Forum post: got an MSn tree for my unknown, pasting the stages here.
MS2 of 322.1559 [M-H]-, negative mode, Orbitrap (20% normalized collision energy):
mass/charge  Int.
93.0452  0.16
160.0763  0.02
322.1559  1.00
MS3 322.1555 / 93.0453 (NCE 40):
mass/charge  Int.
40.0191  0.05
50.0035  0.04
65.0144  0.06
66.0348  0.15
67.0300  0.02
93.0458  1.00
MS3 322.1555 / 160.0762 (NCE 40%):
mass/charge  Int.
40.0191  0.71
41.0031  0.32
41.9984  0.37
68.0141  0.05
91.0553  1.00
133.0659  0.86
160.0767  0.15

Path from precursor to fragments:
C19H20N3O2-, minus C14H15NO2 gives C5H5N2-
C19H20N3O2-, minus C9H10N2O gives C10H10NO-
Molecular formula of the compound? C19H21N3O2. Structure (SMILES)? Cc1ccc(C(=O)N2CCCC(C(=O)Nc3ccncc3)C2)cc1.
